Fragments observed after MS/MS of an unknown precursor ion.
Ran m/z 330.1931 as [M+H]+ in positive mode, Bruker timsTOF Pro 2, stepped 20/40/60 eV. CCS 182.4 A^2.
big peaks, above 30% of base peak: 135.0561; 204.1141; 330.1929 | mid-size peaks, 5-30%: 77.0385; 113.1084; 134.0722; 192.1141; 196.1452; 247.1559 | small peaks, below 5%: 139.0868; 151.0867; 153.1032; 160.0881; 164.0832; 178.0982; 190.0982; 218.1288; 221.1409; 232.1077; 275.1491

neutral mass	329.1852
precursor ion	C17H24N5O2+
fragments	247.1559 C13H19N4O+; 218.1288 C12H16N3O+; 204.1141 C11H14N3O+; 196.1452 C10H18N3O+; 192.1141 C10H14N3O+; 135.0561 C7H7N2O+; 134.0722 C7H8N3+; 113.1084 C6H13N2+
formula	C17H23N5O2
rdbe	9
groups	amide, tertiary amine, pyrazole, alkyne
smiles	C#CCNC(=O)CN1CCCN(C(=O)c2n[nH]c3c2CCC3)CC1
